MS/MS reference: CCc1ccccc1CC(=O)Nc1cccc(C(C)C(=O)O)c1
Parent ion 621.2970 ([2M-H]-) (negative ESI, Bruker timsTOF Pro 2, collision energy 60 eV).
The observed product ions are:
peakList <- data.frame(mass = c(119.086, 120.082, 130.042, 145.066, 266.154),
  RelativeIntensity = c(148, 1000, 32, 885, 120),
  ann = c("C9H11-", "C8H10N-", "C9H6O-", "C10H9O-", "C18H20NO-"))
Ion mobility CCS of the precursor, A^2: 245.7
